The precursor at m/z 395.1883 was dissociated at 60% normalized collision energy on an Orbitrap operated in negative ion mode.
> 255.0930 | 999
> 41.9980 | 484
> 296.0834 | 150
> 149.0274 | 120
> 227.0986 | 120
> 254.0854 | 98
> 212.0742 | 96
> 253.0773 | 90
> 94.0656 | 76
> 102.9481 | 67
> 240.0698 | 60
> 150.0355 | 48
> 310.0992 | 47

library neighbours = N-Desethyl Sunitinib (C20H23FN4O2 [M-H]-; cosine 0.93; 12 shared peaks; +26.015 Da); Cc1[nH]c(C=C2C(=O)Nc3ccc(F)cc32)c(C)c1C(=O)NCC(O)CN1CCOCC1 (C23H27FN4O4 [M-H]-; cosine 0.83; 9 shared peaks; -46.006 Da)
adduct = [M-H]-
neutral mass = 396.1962
candidate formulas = C22H25FN4O2 (-1.5 ppm), C14H27ClF2N8O (-2.2 ppm), C15H30FN4O5P (+4.5 ppm); 39 CHNOPSFCl formulas within 5 ppm
formula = C22H25FN4O2
diagnostic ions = 41.9980 = cyanate
smiles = Cc1[nH]c(C=C2C(=O)Nc3ccc(F)cc32)c(C)c1C(=O)NCCN1CCCC1
name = Toceranib
